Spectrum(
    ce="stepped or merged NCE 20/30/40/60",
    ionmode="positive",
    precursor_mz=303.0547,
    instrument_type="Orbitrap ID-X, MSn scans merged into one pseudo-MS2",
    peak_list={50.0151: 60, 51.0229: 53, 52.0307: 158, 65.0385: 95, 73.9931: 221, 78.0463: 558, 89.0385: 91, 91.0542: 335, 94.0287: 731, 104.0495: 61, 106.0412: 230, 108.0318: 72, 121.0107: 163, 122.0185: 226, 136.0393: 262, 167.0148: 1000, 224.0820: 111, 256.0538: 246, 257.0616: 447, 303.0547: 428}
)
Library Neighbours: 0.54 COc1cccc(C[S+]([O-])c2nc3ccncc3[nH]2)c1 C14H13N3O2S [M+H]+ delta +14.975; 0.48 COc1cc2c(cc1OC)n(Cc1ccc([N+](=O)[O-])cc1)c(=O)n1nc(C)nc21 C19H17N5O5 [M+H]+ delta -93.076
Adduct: [M+H]+
Candidate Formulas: C13H10N4O3S (+0.2 ppm), C9H13ClF2N2O5 (-2.3 ppm), C7H13Cl2FN6O2 (+4.4 ppm); 30 CHNOPSFCl formulas within 5 ppm
Formula: C13H10N4O3S
Fragments: 167.0148 C6H5N3OS+; 94.0287 C5H4NO+; 78.0463 C6H6+
Smiles: O=[N+]([O-])c1ccc(CSc2n[nH]c(-c3ccco3)n2)cc1
